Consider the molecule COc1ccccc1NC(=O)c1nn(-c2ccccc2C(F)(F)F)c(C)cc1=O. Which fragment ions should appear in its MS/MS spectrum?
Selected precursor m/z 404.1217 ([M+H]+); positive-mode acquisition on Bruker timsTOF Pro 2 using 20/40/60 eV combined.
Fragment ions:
#mass/charge,rel_int,label
404.1224,100,C20H17F3N3O3+
253.0596,79,
386.1125,33,C20H15F3N3O2+
227.0561,14,
205.0579,14,
281.0544,9,C13H8F3N2O2+
212.0324,8,
186.0532,7,
184.0390,6,
159.0547,5,
155.0611,5,
178.0472,4,
199.0613,4,
156.0684,4,C10H8N2+
145.0265,3,C7H4F3+
225.0641,3,C11H8F3N2+
CCS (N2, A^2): 183.6
